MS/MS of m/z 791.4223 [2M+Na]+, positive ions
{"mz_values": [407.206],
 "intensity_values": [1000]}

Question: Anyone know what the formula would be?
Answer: C21H28N4O3
Question: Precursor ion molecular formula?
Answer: C42H56N8NaO6+
Question: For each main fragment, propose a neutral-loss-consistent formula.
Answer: 407.206 C21H28N4NaO3+
Question: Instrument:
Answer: Bruker timsTOF Pro 2
Question: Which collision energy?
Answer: 40 eV
Question: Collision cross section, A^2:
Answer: 280.1
